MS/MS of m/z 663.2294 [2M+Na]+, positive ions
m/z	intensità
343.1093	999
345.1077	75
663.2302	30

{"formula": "C16H20N2O3S", "precursor_ion": "C32H40N4NaO6S2+", "instrument": "Bruker timsTOF Pro 2", "collision_energy": "20 eV", "ccs": "248.1"}
